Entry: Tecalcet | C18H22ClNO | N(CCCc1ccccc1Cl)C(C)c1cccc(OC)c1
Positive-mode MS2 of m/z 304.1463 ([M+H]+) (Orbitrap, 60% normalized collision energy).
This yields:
strong (>30%): 105.070 [C8H9+] 135.080 [C9H11O+] 125.015 [C7H6Cl+]
medium (5-30%): 79.054 [C6H7+] 103.054 [C8H7+] 120.057 95.049 [C6H7O+]
weak (<5%): 91.054 [C7H7+] 77.038 [C6H5+]
